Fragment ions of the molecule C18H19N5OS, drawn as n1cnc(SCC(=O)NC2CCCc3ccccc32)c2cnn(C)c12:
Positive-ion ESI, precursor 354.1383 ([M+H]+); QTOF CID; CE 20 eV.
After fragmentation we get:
Big peaks, >30% | 131.086; 207.034
Mid-size peaks, 5-30% | 224.061; 354.139; 209.031
CCS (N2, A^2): 188.4
